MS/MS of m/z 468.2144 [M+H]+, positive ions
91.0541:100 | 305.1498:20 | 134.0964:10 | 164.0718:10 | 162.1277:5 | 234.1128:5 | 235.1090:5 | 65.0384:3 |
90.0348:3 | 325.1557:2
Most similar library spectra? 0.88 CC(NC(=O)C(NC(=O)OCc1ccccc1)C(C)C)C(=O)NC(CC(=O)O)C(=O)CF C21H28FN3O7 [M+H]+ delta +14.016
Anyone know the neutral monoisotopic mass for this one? 467.2068
Assigned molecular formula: C22H30FN3O7
Precursor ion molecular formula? C22H31FN3O7+
Assigned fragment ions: 305.1498 C16H21N2O4+, 164.0718 C6H11FNO3+, 91.0541 C7H7+
Any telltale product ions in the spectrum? 91.0541 = benzyl/tropylium
Q: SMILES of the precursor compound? C(C)(NC(=O)C(NC(=O)OCc1ccccc1)C(C)C)C(=O)NC(CC(=O)OC)C(=O)CF
Instrument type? Orbitrap ID-X
Which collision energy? stepped or merged NCE 15/20/60
